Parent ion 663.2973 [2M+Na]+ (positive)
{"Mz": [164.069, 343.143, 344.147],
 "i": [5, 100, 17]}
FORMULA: C17H21FN2O3
FRAGMENTS: 343.143 C17H21FN2NaO3+; 164.069 C7H11NNaO2+
SMILES: CC(=O)N1CCCC(O)(C(=O)N2CCc3cccc(F)c3C2)C1
INSTRUMENT: Bruker timsTOF Pro 2
COLLISION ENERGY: 40 eV
CCS: 238.0
